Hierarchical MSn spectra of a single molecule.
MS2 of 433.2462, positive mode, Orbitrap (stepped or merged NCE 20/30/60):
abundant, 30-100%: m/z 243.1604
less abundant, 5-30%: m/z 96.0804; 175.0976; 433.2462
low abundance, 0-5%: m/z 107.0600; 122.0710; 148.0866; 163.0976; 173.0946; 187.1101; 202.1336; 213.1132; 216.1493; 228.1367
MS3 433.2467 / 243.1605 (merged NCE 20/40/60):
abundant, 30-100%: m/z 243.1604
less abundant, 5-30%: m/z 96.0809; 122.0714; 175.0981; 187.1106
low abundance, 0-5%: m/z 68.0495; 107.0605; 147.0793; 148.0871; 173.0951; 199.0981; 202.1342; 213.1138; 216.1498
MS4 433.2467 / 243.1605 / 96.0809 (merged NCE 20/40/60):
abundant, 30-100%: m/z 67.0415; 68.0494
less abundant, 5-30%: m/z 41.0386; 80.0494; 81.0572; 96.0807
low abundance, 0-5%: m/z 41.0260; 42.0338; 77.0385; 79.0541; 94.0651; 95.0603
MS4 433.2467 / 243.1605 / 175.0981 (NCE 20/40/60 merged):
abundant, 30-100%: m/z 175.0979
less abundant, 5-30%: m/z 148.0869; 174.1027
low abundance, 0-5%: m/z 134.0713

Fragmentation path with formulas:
C23H29N8O+, minus C9H10N4O gives C14H19N4+, minus C8H9N3 gives C6H10N+
C23H29N8O+, minus C9H10N4O gives C14H19N4+, minus C5H8 gives C9H11N4+
- Name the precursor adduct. [M+H]+
- Elemental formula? C23H28N8O
- Give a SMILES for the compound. Cc1cc(N2CCC(COc3cc(-n4nc(C)cc4C)ncn3)CC2)n2nc(C)cc2n1
